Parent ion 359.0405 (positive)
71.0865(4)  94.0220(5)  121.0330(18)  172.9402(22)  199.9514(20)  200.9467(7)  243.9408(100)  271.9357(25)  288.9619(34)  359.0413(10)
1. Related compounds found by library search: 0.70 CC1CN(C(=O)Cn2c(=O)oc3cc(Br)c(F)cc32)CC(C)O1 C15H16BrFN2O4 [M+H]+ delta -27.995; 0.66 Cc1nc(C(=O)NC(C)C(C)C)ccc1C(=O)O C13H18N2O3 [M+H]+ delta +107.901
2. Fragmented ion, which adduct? [M+H]+
3. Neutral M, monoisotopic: 358.0328
4. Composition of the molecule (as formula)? C14H16BrFN2O3
5. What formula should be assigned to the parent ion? C14H17BrFN2O3+
6. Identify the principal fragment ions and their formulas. 288.9619 C9H7BrFN2O3+; 271.9357 C9H4BrFNO3+; 243.9408 C8H4BrFNO2+; 199.9514 C7H4BrFN+; 121.0330 C7H4FN+
7. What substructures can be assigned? amide; benzene ring; aryl fluoride; aryl bromide
8. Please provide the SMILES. CC(C)C(C)NC(=O)Cn1c(=O)oc2cc(Br)c(F)cc21
9. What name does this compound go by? 2-(6-bromo-5-fluoro-2-oxo-2,3-dihydro-1,3-benzoxazol-3-yl)-N-(3-methylbutan-2-yl)acetamide
10. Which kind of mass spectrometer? Bruker timsTOF Pro 2
11. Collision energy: 20/40/60 eV combined
12. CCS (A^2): 175.3
